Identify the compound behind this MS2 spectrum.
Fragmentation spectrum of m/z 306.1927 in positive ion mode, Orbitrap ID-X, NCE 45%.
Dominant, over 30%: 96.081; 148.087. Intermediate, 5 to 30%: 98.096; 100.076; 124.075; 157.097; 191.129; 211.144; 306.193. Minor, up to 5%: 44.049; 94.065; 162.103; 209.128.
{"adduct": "[M+H]+", "neutral_mass": "305.1852", "precursor_ion": "C15H24N5O2+", "fragments": "148.087 C8H10N3+; 100.076 C5H10NO+; 96.081 C6H10N+", "diagnostic_ions": "100.076 = methylene-morpholinium", "formula": "C15H23N5O2", "rdbe": "7", "groups": "amide, tertiary amine, piperidine, morpholine, pyrimidine", "smiles": "O=C(CN1CCC(Nc2ccncn2)CC1)N1CCOCC1"}
